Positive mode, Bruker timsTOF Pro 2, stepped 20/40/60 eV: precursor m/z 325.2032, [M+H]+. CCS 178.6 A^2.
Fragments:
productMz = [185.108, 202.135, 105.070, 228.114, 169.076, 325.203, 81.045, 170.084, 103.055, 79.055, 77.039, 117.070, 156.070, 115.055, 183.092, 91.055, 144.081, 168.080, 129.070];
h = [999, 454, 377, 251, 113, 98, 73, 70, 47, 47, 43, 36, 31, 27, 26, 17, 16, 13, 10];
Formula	C19H24N4O
Name	3-(4-methylpent-1-yn-3-yl)-1-{[1-(2-phenylethyl)-1H-imidazol-2-yl]methyl}urea
Smiles	C#CC(NC(=O)NCc1nccn1CCc1ccccc1)C(C)C
